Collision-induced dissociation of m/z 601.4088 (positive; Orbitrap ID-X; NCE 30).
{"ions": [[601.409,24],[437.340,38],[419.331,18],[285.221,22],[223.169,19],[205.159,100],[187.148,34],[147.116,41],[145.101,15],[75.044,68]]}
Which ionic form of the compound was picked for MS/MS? [M+H-H2O]+. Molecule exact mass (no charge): 618.4132. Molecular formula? C36H58O8. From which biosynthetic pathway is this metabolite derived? Terpenoids / Triterpenoids / Oleanane triterpenoids. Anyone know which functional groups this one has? alcohol, glycoside. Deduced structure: CC1OC(OC2CCC3(C)C(CCC4(C)C3C=CC35OCC6(CCC(C)(C)CC63)C(O)CC45C)C2(C)CO)C(O)C(O)C1O.
